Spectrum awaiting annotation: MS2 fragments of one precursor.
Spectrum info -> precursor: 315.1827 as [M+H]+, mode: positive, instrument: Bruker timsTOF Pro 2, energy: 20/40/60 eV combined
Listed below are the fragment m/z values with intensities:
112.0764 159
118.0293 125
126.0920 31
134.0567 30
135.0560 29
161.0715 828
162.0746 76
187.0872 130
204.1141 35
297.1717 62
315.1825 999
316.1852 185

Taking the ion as [M+H]+, the neutral mass is 315.1827 - 1.0073 = 314.1754 Da.
26 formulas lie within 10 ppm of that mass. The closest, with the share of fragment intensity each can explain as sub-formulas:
C8H24FN8O2P +3.3 ppm, 74%
C17H22N4O2 +3.7 ppm, 83%
C12H23ClN8 +6.4 ppm, 19%
C10H19FN10O +8.6 ppm, 79%
Most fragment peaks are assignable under C17H22N4O2, so it is kept (+3.7 ppm, RDBE 9).
Explained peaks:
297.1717 C17H21N4O+, loss of water (H2O)
204.1141 C11H14N3O+, loss of C6H9NO
187.0872 C11H11N2O+, loss of C6H12N2O
161.0715 C9H9N2O+, loss of C8H14N2O
126.0920 C7H12NO+, loss of C10H11N3O
118.0293 C7H4NO+, loss of C10H19N3O
112.0764 C6H10NO+, loss of C11H13N3O
Cleaved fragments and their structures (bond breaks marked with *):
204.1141 *N1CCN(c2nccc3occc23)CC1
187.0872 *CCN(CC*)c1nccc2occc12
118.0293 *c1nccc2occc12
112.0764 *C1CCNC(=O)CC1
Pretty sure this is O=C1CCC(N2CCN(c3nccc4occc34)CC2)CCN1 - formula checks out as C17H22N4O2.
Alternative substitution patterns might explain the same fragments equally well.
